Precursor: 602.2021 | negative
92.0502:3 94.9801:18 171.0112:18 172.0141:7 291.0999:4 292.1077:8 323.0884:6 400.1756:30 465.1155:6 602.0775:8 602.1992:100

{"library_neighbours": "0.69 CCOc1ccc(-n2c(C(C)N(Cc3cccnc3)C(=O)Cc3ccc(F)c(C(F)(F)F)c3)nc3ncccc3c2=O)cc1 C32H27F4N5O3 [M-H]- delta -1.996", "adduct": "[M-H]-", "candidate_formulas": "C32H28F3N5O4 (+0.1 ppm), C19H38N7O11PS (+1.0 ppm), C18H40ClF2N7O7S2 (+1.1 ppm), C19H42Cl2F2N7O4PS (-1.3 ppm); 325 CHNOPSFCl formulas within 5 ppm", "formula": "C32H28F3N5O4", "precursor_ion": "C32H27F3N5O4-", "rdbe": "20", "smiles": "CCOc1ccc(-n2c(C(C)N(Cc3cccnc3)C(=O)Cc3ccc(OC(F)(F)F)cc3)nc3ncccc3c2=O)cc1", "instrument": "Orbitrap ID-X", "collision_energy": "NCE 20%"}
